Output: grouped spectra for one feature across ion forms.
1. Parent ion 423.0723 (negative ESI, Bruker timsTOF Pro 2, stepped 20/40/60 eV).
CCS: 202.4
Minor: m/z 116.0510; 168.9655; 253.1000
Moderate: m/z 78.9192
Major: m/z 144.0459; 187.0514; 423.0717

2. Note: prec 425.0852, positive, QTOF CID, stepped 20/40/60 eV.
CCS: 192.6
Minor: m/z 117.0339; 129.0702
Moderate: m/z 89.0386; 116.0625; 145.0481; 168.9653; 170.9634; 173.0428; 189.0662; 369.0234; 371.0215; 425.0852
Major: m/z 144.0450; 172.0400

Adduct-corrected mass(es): 424.0796 from 423.0723 as [M-H]-, 424.0779 from 425.0852 as [M+H]+.
What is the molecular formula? C22H21BrN2O2. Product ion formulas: from the [M+H]+ precursor, 369.0234 C18H14BrN2O2+, 189.0662 C10H9N2O2+, 172.0400 C10H6NO2+, 144.0450 C9H6NO+, 89.0386 C7H5+. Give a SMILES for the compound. O=C(NC(Cc1cccc(Br)c1)CC1CC1)c1cc2ccccc2c(=O)[nH]1. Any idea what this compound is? N-[1-(3-bromophenyl)-3-cyclopropylpropan-2-yl]-1-oxo-1,2-dihydroisoquinoline-3-carboxamide.
